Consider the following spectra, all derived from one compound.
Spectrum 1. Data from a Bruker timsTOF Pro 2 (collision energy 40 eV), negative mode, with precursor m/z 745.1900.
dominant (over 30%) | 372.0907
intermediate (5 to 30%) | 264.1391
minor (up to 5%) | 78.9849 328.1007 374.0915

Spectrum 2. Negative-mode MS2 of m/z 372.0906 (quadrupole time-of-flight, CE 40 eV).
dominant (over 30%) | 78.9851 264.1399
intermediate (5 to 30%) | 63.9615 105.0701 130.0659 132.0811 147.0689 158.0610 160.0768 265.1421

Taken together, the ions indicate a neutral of 373.0986 from 745.1900 as [2M-H]-; 373.0979 from 372.0906 as [M-H]-.
1. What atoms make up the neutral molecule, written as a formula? C19H19NO5S
2. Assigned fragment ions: from the [2M-H]- precursor, 372.0907 C19H18NO5S-, 78.9849 CH3O2S-
3. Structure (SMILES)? O=S(C)(=O)Cc1cccc(C(=O)N2Cc3ccccc3CC2C(=O)O)c1
